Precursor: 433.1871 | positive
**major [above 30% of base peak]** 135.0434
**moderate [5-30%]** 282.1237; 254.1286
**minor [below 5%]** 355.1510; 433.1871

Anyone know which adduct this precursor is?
[M+H]+
Monoisotopic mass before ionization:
432.1798
Formula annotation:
C24H24N4O4
Formula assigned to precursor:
C24H25N4O4+
Molecular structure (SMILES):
CC(C)Cc1nnc(-c2cc3ccccc3n2CC(=O)NCc2ccc3c(c2)OCO3)o1
Instrument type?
Orbitrap ID-X
Collision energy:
20% (normalized)
